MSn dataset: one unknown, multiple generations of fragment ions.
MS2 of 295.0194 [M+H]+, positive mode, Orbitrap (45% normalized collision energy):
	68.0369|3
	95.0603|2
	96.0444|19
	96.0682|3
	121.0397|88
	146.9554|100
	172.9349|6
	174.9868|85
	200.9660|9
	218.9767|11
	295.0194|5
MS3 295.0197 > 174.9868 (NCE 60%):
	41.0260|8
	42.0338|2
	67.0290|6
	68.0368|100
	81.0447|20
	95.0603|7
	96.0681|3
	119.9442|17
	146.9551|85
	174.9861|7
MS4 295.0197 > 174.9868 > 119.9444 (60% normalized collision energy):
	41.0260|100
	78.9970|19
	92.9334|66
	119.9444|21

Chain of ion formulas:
C11H12BrN4O+ -(C6H4N2O)-> C5H8BrN2+ -(C3H5N)-> C2H3BrN+
Candidate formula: C11H11BrN4O
Output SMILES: CCn1cc(Br)c(C(=O)Nc2cccnc2)n1
